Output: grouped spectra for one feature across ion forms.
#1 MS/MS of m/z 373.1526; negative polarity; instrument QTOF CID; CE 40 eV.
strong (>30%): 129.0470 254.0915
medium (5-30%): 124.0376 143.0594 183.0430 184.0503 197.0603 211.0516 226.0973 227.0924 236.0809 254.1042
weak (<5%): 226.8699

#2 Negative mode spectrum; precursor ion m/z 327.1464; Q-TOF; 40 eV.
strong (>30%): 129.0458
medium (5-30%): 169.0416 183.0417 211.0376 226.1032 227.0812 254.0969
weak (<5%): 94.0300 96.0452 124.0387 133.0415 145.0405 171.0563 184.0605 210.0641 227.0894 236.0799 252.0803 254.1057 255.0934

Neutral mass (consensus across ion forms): 328.1544 from 373.1526 as [M+HCOO]-, 328.1537 from 327.1464 as [M-H]-
1. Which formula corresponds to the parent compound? C17H20N4O3
2. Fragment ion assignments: from the [M-H]- precursor, 227.0812 C13H11N2O2-, 169.0416 C10H5N2O-, 129.0458 C8H5N2-, 124.0387 C6H6NO2-, 94.0300 C5H4NO-
3. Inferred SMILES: CNC(=O)CC1(O)CCCN(C(=O)c2ccnc3ccncc23)C1
